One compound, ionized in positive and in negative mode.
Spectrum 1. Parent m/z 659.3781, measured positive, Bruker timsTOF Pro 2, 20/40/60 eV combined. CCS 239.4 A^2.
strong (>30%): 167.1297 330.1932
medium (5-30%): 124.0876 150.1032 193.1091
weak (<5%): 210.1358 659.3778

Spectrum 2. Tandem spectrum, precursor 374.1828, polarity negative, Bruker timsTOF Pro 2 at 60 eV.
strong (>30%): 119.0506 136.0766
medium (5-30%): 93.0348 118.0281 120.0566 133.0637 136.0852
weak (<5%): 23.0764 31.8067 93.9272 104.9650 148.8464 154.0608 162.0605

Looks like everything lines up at 329.1854 from 659.3781 as [2M+H]+; 329.1846 from 374.1828 as [M+HCOO]- neutral.
So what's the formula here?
C17H23N5O2
Assign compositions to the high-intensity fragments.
from the [2M+H]+ precursor, 330.1932 C17H24N5O2+, 193.1091 C9H13N4O+, 167.1297 C8H15N4+, 150.1032 C8H12N3+, 124.0876 C6H10N3+
Proposed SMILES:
C1CCCc2nnc(C(C)NC(=O)NC(C)c3cccc(O)c3)n21
